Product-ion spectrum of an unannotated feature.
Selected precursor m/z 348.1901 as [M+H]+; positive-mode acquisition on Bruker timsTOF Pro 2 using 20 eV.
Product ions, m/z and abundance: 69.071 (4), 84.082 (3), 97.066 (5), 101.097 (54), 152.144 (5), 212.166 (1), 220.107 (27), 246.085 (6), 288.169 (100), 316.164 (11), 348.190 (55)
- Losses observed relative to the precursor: CH4O (methanol) to 316.164
- Candidate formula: C16H24F3N3O2
- Elucidated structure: C(OC)(C(=O)N1CCCC(n2ccc(C(F)(F)F)n2)C1)C(C)CC
- Known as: 2-methoxy-3-methyl-1-{3-[3-(trifluoromethyl)-1H-pyrazol-1-yl]piperidin-1-yl}pentan-1-one
